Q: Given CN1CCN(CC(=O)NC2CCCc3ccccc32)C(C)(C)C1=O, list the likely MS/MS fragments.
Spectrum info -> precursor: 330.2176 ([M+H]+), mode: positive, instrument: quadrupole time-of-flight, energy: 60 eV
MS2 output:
**BIG PEAKS (over 30%)** 91.055 [C7H7+], 116.064 [C9H8+], 131.085 [C10H11+]
**MID-SIZE PEAKS (5 to 30%)** 115.054 [C9H7+], 126.092 [C7H12NO+], 128.062 [C10H8+], 129.070 [C10H9+]
**SMALL PEAKS (up to 5%)** 112.101 [C6H12N2+]
Collision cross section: 242.1
